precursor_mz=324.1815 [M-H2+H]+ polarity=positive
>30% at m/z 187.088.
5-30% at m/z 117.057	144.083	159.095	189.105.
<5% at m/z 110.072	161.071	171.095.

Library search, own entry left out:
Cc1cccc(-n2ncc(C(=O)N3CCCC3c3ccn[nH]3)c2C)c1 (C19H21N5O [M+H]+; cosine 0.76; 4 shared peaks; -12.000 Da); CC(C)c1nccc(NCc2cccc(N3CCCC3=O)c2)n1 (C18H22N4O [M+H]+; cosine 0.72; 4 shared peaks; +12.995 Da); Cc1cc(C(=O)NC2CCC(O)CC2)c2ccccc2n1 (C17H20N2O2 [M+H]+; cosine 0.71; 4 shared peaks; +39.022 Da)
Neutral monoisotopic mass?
325.1903
Molecular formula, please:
C18H23N5O
Putative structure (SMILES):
C1(C(=O)N(C)CCc2cnccn2)CN(c2ccccn2)CC1C
MS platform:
Bruker timsTOF Pro 2
Collision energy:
40 eV
Collision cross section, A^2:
179.4
